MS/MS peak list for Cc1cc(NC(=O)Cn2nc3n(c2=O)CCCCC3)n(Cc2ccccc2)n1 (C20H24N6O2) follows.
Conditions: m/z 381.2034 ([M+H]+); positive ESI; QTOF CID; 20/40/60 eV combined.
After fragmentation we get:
strong (>30%): 381.2047 [C20H25N6O2+] 166.0984 [C8H12N3O+] 91.0548 [C7H7+]
medium (5-30%): 200.1192 [C12H14N3+] 188.1192 [C11H14N3+] 96.0814
weak (<5%): 194.0931 [C9H12N3O2+] 154.0985 [C7H12N3O+]
Collision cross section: 196.5
